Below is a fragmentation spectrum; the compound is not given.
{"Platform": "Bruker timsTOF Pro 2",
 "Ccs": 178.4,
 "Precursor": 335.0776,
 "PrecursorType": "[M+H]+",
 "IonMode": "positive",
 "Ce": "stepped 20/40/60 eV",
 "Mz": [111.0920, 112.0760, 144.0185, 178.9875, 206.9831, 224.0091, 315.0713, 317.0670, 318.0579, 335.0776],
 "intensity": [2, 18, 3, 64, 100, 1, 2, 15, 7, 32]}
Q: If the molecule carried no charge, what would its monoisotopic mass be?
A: 334.0696
Q: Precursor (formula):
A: C14H15ClF3N2O2+
Q: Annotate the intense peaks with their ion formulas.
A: 206.9831 C8H3ClF3O+, 178.9875 C7H3ClF3+, 112.0760 C6H10NO+
Q: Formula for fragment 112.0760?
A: C6H10NO+
Q: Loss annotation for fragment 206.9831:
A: C6H12N2O
Q: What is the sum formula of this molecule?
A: C14H14ClF3N2O2
Q: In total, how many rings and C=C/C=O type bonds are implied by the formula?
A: 7
Q: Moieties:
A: amide, lactam, benzene ring, trifluoromethyl, aryl chloride
Q: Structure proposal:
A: CC1(CNC(=O)c2ccc(Cl)c(C(F)(F)F)c2)CCC(=O)N1
